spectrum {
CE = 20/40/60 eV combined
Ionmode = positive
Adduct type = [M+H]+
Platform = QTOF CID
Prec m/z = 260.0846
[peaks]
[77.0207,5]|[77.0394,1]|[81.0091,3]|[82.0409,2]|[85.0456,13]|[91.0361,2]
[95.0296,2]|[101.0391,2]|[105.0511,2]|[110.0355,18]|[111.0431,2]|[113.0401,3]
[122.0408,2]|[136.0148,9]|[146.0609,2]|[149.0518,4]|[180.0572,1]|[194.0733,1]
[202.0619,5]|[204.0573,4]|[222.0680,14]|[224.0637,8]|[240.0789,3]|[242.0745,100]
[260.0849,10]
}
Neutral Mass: 259.0768
Candidate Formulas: C10H11F2N3O3 (+1.8 ppm), C15H14ClNO (+3.6 ppm), C10H11F6N (-8.7 ppm); 24 CHNOPSFCl formulas within 10 ppm
Formula: C10H11F2N3O3
Neutral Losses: H2O (water) to 242.0745; H4O2 (two waters) to 224.0637
Smiles: O=C(CC1CC(F)(F)C1)Nc1cc(C(=O)O)[nH]n1
